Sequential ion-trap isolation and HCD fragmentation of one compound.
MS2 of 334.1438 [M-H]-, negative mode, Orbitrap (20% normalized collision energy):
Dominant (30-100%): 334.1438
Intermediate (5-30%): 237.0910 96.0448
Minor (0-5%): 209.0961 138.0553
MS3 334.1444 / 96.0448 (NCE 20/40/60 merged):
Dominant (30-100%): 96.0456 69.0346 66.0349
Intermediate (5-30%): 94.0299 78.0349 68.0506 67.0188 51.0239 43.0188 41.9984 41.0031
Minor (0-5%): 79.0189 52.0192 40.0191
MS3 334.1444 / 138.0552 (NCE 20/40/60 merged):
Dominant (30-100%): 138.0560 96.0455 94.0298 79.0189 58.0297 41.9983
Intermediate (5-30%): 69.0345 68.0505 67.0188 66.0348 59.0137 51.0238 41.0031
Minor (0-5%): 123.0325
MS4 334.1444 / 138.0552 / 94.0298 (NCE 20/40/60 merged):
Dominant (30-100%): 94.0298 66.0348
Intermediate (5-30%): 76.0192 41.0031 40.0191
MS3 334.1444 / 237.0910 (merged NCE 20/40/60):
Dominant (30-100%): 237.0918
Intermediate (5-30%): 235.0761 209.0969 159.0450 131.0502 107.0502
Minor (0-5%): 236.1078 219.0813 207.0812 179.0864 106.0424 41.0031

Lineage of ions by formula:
C21H20NO3-, minus C16H14O2 gives C5H6NO-
C21H20NO3-, minus C14H12O gives C7H8NO2-, minus C2H4O gives C5H4NO-
C21H20NO3-, minus C5H7NO gives C16H13O2-
Chemical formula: C21H21NO3
Proposed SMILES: Cc1ccc(O)c(C(CC(=O)NCc2ccco2)c2ccccc2)c1
